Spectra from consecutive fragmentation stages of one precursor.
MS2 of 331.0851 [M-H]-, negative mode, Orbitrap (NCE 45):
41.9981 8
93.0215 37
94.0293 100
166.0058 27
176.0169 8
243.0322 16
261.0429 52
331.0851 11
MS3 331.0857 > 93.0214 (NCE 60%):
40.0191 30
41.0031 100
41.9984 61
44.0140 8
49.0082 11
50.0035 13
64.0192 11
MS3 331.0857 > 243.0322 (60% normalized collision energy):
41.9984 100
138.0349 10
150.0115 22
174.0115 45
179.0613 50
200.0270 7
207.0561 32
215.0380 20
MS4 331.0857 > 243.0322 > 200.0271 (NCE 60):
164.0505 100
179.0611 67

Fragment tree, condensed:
C17H16ClN2O3- -(C12H13ClNO2)-> C5H3NO-
C17H16ClN2O3- -(C4H8O2)-> C13H8ClN2O- -(CHNO)-> C12H7ClN-
FORMULA: C17H17ClN2O3
SMILES: Cc1ccc(Cl)cc1NC(=O)c1ccnc(OC2CCOC2)c1
